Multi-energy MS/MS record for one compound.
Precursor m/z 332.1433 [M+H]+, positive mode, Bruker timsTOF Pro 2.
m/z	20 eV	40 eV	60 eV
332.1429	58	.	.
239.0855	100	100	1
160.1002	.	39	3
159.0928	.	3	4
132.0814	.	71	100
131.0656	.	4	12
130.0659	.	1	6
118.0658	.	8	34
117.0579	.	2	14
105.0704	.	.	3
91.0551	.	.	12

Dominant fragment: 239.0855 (C11H15N2O2S+) at low energy, 132.0814 (C9H10N+) at high energy.
Q: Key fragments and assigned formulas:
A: 239.0855 C11H15N2O2S+; 160.1002 C10H12N2+; 132.0814 C9H10N+; 131.0656 C5H11N2S+; 118.0658 C8H8N+; 117.0579 C8H7N+; 91.0551 C7H7+
Q: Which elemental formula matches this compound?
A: C17H21N3O2S
Q: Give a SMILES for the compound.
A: CS(=O)(=O)N1CCN(CCc2ccccn2)Cc2ccccc21
